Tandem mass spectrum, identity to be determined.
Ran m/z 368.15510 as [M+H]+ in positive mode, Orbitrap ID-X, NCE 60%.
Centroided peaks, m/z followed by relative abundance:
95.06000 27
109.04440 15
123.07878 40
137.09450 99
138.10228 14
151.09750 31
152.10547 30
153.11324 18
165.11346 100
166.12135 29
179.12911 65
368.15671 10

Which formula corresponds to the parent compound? C16H22FN5O2S. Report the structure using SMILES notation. CN(C)c1cc(NCCNS(=O)(=O)c2cc(F)ccc2C)nc(C)n1.
